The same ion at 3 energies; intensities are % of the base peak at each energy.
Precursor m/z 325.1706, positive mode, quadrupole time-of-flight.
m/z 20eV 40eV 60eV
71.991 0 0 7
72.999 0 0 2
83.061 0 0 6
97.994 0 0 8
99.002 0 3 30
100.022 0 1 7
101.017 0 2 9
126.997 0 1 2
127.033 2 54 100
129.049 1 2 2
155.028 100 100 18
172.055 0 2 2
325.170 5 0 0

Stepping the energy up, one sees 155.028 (C6H7N2OS+) lose its lead to 127.033 (C5H7N2S+).
{"adduct": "[M+H]+", "fragments": "155.028 C6H7N2OS+; 127.033 C5H7N2S+; 99.002 C3H3N2S+", "formula": "C15H24N4O2S", "smiles": "CCNc1ncc(C(=O)NC2CCC(=O)NC2C(C)(C)C)s1"}
